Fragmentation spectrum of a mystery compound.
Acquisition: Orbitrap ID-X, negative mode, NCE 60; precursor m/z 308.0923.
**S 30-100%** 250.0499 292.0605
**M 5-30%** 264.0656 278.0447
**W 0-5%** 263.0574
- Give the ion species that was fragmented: [M-H]-
- Monoisotopic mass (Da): 309.1001
- Calculated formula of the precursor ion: C18H14NO4-
- Base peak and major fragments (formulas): 292.0605 C17H10NO4-, 264.0656 C16H10NO3-, 250.0499 C15H8NO3-
- formula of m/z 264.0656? C16H10NO3-
- Which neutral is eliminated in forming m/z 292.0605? CH4
- What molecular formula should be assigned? C18H15NO4
- In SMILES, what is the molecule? COc1cc2[nH]cc(C(=O)c3ccccc3)c(=O)c2cc1OC
